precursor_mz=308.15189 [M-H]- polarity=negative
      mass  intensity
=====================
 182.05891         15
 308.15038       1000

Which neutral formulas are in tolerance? C9H21ClFN9 (-0.3 ppm), C17H19N5O (+0.7 ppm), C12H19F4N5 (+4.9 ppm), C16H23NO5 (+5.0 ppm); 11 CHNOPSFCl formulas within 5 ppm. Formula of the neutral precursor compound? C17H19N5O. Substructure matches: benzene ring; imidazole; pyrimidine. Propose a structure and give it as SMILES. n1c(Oc2ccccc2)nc2nc[nH]c2c1NC1CCCCC1. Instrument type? Orbitrap ID-X. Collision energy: NCE 20%.
